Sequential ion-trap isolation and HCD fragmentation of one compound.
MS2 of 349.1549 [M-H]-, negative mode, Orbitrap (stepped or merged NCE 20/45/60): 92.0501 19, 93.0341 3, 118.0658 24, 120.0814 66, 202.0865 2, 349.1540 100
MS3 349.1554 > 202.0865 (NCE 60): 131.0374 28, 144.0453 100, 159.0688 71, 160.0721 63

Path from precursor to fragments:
C21H21N2O3- -(C9H9NO)-> C12H12NO2-
formula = C21H22N2O3
class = Anilides
smiles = CCc1cccc2c1c(O)c(C(=O)N(CC)c1ccccc1)c(=O)n2C
name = Paquinimod
